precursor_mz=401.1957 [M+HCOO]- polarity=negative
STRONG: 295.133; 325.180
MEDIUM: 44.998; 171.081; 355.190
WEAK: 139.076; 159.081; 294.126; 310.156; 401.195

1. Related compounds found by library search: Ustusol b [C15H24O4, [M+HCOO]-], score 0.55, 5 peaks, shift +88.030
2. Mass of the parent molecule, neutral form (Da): 356.1988
3. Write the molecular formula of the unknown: C22H28O4
4. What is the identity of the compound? vamorolone
5. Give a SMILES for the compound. CC1CC2C3CCC4=CC(=O)C=CC4(C)C3=CCC2(C)C1(O)C(=O)CO
6. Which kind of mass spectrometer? Orbitrap ID-X
7. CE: stepped or merged NCE 15/20/60
